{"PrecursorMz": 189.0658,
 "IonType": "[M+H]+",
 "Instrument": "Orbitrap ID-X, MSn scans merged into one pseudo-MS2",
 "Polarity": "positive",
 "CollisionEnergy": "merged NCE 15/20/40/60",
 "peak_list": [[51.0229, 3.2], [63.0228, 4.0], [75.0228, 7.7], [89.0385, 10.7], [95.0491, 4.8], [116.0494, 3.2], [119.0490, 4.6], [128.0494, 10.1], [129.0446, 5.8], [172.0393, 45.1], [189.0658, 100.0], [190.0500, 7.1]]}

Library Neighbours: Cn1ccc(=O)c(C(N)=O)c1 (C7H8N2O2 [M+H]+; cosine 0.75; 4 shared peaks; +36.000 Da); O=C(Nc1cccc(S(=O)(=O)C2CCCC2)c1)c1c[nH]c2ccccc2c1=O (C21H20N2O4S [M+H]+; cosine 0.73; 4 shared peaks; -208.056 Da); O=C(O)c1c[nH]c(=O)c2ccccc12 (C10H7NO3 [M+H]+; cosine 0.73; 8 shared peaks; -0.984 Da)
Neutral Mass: 188.0586
Formula: C10H8N2O2
Fragments: 172.0393 C10H6NO2+, 128.0494 C9H6N+
Neutral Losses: H3N (ammonia) to 172.0393
Smiles: Nc1nccc2cc(C(=O)O)ccc12
